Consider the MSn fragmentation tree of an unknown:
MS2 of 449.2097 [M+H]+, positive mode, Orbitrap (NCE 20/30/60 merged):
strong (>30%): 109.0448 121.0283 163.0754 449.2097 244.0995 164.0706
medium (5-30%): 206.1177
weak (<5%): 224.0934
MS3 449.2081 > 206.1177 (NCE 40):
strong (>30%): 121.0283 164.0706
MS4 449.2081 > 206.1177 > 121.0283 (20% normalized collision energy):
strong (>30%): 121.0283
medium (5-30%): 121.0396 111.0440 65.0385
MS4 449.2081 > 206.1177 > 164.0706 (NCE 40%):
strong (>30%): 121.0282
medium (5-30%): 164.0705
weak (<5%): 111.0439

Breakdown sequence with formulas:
C24H26FN6O2+ -(C12H10FN5)-> C12H16NO2+ -(C5H11N)-> C7H5O2+
C24H26FN6O2+ -(C12H10FN5)-> C12H16NO2+ -(C3H6)-> C9H10NO2+
1. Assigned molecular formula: C24H25FN6O2
2. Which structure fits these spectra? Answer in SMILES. CC(C)Oc1ccc(C(=O)NCCn2ncc3c(NCc4ccc(F)cc4)ncnc32)cc1
